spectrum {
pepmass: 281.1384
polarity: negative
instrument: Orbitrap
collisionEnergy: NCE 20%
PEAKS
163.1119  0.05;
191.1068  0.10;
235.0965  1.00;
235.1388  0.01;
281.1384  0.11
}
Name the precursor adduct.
[M-H]-
Anyone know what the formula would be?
C15H22O5
Structure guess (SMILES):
C1(=O)CCC2C1CC(CC)C(C(=O)O)C2C(=O)OCC
